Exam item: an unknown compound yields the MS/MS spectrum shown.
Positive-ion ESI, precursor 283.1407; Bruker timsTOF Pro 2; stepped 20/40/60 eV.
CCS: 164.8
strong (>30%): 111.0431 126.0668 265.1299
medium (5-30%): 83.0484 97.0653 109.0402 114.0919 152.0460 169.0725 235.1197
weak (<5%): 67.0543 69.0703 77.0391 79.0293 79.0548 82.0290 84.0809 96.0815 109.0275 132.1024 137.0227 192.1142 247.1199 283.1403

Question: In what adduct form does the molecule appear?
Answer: [M+H]+
Question: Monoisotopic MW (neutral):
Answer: 282.1328
Question: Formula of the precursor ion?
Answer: C12H19N4O4+
Question: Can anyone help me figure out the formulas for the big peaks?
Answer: 265.1299 C12H17N4O3+; 126.0668 C5H8N3O+; 111.0431 C6H7O2+
Question: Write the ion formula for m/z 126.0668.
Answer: C5H8N3O+
Question: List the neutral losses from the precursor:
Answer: H2O (water) to 265.1299
Question: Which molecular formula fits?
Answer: C12H18N4O4
Question: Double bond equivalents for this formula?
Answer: 6
Question: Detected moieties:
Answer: alcohol, methoxy, urea, pyrimidine
Question: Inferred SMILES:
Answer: COc1cncnc1NC(=O)NCC1(O)CCOCC1
